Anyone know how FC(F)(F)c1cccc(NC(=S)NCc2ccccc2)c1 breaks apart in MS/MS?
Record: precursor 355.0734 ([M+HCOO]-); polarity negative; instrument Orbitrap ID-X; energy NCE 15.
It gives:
abundant [> 30 %] at m/z 309.0678 [C15H12F3N2S-].
less abundant [5–30 %] at m/z 148.0222 [C8H6NS-],160.0374 [C7H5F3N-].
